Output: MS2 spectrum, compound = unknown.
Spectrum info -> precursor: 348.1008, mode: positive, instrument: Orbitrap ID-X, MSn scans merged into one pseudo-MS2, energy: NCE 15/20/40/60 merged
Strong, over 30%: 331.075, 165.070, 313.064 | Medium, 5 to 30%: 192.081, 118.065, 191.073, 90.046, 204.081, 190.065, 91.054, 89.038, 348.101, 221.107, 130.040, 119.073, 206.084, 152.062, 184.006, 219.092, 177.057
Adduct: [M+NH4]+
Fragments: 331.075 C16H15N2O4S+; 313.064 C16H13N2O3S+; 118.065 C8H8N+; 91.054 C7H7+; 90.046 C7H6+
Diagnostic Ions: 91.054 = benzyl/tropylium
Formula: C16H14N2O4S
Groups: carboxylic acid; nitrile; sulfonamide; benzene ring
Smiles: N#Cc1ccccc1S(=O)(=O)NCCc1cccc(C(=O)O)c1
